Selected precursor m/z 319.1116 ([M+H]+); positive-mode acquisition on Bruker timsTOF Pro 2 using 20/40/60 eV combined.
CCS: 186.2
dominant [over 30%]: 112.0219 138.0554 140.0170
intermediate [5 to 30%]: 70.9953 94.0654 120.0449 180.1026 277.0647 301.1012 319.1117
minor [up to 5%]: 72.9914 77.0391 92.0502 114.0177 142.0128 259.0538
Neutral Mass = 318.1038
Precursor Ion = C16H19N2O3S+
Fragments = 140.0170 C6H6NOS+; 138.0554 C7H8NO2+; 112.0219 C5H6NS+
Diagnostic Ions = 77.0391 = phenyl
Formula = C16H18N2O3S
Rdbe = 9
Groups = ester; amide; benzene ring; thiazole
Smiles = Cc1nc(CC(=O)Nc2ccc(C(=O)OC(C)C)cc2)cs1
